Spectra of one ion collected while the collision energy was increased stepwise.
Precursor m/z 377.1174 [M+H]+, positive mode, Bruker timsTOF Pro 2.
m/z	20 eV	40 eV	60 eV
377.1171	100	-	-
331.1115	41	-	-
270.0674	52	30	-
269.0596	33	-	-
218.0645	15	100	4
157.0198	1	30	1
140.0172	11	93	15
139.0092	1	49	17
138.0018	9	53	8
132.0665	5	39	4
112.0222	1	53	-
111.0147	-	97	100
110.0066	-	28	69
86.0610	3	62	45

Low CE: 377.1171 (C18H21N2O5S+) most intense. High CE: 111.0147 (C5H5NS+) most intense.
{"fragments": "331.1115 C17H19N2O3S+, 270.0674 C11H14N2O4S+, 269.0596 C11H13N2O4S+, 218.0645 C12H12NOS+, 157.0198 C6H7NO2S+, 140.0172 C6H6NOS+, 139.0092 C6H5NOS+, 138.0018 C6H4NOS+", "formula": "C18H20N2O5S", "smiles": "Cc1ccc(OCc2nc(CC(=O)N3CCOCC3C(=O)O)cs2)cc1"}
